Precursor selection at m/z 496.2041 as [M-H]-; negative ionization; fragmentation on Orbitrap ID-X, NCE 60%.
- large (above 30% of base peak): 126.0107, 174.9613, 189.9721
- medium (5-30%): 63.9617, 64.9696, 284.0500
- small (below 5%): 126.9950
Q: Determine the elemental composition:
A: C24H36ClN3O4S
Q: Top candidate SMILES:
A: CC(C)C(NC(=O)C1CCC(CNS(=O)(=O)c2ccc(Cl)cc2)CC1)C(=O)N1CCCCC1
